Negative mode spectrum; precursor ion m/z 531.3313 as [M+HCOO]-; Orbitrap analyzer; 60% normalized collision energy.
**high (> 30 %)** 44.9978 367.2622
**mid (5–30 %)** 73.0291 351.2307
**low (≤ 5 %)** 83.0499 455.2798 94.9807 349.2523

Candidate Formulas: C21H45F3N6OS (+0.7 ppm), C30H46O5 (-2.9 ppm), C22H48ClFN4O4 (-3.5 ppm), C18H46N8O5S (+3.9 ppm); 39 CHNOPSFCl formulas within 5 ppm
Formula: C30H46O5
Smiles: CC(CC(O)C(O)C(C)(C)O)C1=C2C=CC3C4(C)CCC(=O)C(C)(C)C4CCC3(C)C2(C)CC1=O
Name: 11-Anhydro-16-oxoalisol A
